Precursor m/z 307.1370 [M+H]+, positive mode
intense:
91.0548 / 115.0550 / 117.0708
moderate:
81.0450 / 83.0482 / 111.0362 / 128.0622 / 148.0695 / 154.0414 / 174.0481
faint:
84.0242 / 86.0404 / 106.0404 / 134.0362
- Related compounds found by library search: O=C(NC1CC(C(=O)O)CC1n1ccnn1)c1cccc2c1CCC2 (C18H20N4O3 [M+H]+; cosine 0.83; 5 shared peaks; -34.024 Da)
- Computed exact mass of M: 306.1292
- Elemental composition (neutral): C15H16F2N4O
- Fragment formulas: 154.0414 C6H5FN3O+, 148.0695 C5H8F2N3+, 81.0450 C4H5N2+
- SMILES: O=C(Nc1ccn(CC(F)F)n1)NC1Cc2ccccc2C1
- Instrument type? Bruker timsTOF Pro 2
- Collision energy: 60 eV
- Collision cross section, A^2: 168.8
